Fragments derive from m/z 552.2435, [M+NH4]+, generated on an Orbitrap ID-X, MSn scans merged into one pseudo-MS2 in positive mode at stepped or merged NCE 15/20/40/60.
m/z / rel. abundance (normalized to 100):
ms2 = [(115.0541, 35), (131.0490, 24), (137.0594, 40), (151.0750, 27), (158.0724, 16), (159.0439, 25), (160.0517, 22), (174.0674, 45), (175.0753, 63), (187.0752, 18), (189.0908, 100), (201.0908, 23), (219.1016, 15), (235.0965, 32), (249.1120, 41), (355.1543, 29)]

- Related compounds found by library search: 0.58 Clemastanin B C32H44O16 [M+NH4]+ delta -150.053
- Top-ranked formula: C27H34O11
- What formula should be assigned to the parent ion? C27H38NO11+
- For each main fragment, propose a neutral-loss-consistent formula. 249.1120 C14H17O4+, 189.0908 C12H13O2+, 175.0753 C11H11O2+, 174.0674 C11H10O2+, 137.0594 C8H9O2+
- NP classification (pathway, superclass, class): Shikimates and Phenylpropanoids / Lignans / Furofuranoid lignans
- SMILES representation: COc1ccc(C2OCC3C(c4ccc(OC5OC(CO)C(O)C(O)C5O)c(OC)c4)OCC23)cc1OC
- Name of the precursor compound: Phillyrin
